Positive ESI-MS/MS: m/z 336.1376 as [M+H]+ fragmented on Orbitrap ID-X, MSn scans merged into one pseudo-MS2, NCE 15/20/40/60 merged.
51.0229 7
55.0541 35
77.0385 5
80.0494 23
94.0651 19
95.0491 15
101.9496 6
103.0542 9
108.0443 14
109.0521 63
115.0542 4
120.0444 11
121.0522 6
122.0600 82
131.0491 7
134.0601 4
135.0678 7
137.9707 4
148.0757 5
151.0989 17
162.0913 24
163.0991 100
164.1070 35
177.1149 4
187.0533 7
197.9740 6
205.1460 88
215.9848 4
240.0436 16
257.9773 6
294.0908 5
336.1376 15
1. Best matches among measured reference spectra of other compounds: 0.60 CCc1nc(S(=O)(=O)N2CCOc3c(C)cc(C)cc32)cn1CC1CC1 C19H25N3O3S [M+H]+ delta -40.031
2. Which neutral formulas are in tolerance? C16H21N3O3S (-0.1 ppm), C15H23ClFNO4 (+1.1 ppm), C11H24F2NO6P (-1.8 ppm); 30 CHNOPSFCl formulas within 5 ppm
3. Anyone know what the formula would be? C16H21N3O3S
4. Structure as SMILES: CC(C)Oc1ccccc1NS(=O)(=O)c1ccnn1C1CCC1
